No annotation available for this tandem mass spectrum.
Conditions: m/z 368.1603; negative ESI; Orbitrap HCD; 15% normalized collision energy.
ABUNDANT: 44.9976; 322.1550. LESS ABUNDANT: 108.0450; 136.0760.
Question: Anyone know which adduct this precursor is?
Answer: [M+HCOO]-
Question: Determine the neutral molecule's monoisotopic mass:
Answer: 323.1634
Question: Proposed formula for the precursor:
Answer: C20H22N3O4-
Question: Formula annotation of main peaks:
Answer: 322.1550 C19H20N3O2-, 136.0760 C8H10NO-, 108.0450 C6H6NO-
Question: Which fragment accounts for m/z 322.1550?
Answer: C19H20N3O2-
Question: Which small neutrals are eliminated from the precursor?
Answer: CH2O2 (formic acid from the adduct) to 322.1550
Question: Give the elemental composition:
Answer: C19H21N3O2
Question: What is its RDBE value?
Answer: 11
Question: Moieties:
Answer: urea, benzene ring, indole
Question: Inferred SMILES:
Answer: CCOc1ccccc1NC(=O)Nc1cn(CC)c2ccccc12
Question: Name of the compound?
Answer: 1-(2-ethoxyphenyl)-3-(1-ethyl-1H-indol-3-yl)urea
